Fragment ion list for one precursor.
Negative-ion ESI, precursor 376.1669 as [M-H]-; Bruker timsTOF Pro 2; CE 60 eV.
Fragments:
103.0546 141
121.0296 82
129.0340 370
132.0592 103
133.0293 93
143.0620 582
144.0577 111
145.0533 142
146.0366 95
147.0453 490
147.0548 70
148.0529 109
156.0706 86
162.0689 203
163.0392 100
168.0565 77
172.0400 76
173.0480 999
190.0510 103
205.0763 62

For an [M-H]- ion, the uncharged species has mass 376.1669 + 1.0073 = 377.1742 Da.
Neutral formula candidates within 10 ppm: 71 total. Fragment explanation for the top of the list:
C22H23N3O3 +0.6 ppm, 100%
C15H23N9OS -1.2 ppm, 100%
C16H24N7O2P +3.4 ppm, 100%
C20H28NO4P -3.8 ppm, 100%
Equal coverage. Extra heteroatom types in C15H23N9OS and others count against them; C22H23N3O3 stands (+0.6 ppm, RDBE 13).
Identify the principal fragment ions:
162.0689 C8H8N3O-, loss of C14H14O2
147.0453 C9H7O2-, loss of C13H15N3O
143.0620 C9H7N2-, loss of C13H15NO3
129.0340 C9H5O-, loss of C13H17N3O2
103.0546 C8H7-, loss of C14H15N3O3
Bond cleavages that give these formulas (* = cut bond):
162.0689 *c1cnc(CNC(=O)C2CC2*)[nH]1
147.0453 *C(*)c1cc(OC)ccc1OC
143.0620 *c1ncc(-c2ccccc2)[nH]1
So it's COc1ccc(OC)c(C2CC2C(=O)NCc2ncc(-c3ccccc3)[nH]2)c1, which fits C22H23N3O3.
